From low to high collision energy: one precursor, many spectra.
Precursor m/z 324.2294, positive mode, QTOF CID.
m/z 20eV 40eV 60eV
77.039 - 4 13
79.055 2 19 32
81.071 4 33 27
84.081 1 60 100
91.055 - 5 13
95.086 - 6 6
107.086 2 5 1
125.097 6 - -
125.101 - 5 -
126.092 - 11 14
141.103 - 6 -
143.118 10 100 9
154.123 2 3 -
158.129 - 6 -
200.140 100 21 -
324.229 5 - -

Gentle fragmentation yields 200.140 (C9H18N3O2+) as the main ion, while stronger fragmentation makes 84.081 (C5H10N+) the main ion.
Adduct:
[M+H]+
Chemical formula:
C17H29N3O3
Tentative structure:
CC(=O)NC1CCCN(C(=O)CNC2(C3CC3)CCOCC2)C1
Best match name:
N-(1-{2-[(4-cyclopropyloxan-4-yl)amino]acetyl}piperidin-3-yl)acetamide
